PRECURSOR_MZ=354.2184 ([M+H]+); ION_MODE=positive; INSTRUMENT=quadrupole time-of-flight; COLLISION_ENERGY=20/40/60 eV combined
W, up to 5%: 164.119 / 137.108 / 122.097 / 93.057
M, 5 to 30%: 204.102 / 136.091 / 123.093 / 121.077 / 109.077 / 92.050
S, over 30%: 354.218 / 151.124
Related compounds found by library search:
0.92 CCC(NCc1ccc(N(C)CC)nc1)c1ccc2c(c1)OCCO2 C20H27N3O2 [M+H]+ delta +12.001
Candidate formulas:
C21H27N3O2 (+2.3 ppm), C18H31N3O2S (-7.3 ppm), C14H32FN5S2 (+7.9 ppm), C11H31N9S2 (-9.2 ppm); 31 CHNOPSFCl formulas within 10 ppm
Deduce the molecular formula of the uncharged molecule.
C21H27N3O2
Connectivity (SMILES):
CCN(C)c1ccc(CNC(c2ccc3c(c2)OCCO3)C2CC2)cn1
